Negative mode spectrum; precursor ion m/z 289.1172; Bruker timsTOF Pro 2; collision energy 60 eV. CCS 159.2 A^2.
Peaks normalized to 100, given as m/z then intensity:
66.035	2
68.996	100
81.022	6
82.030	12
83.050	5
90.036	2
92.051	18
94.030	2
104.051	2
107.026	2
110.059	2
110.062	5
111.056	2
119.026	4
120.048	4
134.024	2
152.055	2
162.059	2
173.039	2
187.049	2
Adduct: [M-H]-
Neutral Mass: 290.1242
Formula: C13H17F3N2O2
Smiles: CCc1noc(C)c1C(=O)NC(C)(C1CC1)C(F)(F)F
